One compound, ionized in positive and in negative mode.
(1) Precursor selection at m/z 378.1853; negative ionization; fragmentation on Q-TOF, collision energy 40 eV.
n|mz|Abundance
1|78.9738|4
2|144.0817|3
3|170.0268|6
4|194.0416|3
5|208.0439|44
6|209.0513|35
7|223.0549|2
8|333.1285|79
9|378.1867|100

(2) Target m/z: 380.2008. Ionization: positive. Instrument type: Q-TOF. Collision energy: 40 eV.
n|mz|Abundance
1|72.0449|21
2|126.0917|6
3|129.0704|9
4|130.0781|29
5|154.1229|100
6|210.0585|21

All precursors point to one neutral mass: 379.1926 from 378.1853 as [M-H]-; 379.1935 from 380.2008 as [M+H]+.
{"formula": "C19H29N3O3S", "fragments": "from the [M-H]- precursor, 333.1285 C17H21N2O3S-, 209.0513 C10H11NO2S-, 208.0439 C10H10NO2S-, 170.0268 C7H8NO2S-, 78.9738 HNO2S-", "smiles": "CN(C)C(=O)C1CCCC(NC2CCCc3ccc(S(N)(=O)=O)cc32)C1"}
